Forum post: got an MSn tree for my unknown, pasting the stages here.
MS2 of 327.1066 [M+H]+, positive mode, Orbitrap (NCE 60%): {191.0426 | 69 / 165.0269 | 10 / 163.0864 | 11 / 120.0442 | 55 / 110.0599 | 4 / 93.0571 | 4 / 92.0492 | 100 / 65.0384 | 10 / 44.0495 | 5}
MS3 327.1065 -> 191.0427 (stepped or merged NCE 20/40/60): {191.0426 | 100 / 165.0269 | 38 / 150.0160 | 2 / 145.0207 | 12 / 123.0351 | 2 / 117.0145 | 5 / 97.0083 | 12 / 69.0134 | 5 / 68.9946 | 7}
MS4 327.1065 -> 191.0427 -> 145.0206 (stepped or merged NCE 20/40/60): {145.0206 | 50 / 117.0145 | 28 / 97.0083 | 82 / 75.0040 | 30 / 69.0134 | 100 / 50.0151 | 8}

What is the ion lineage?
C14H14F3N4O2+ -(C7H8N2O)-> C7H6F3N2O+ -(C2H3F)-> C5H3F2N2O+
MolecularFormula:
C14H13F3N4O2
Translate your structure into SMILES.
O=C(Cc1cccnc1)NCCn1nc(C(F)(F)F)ccc1=O
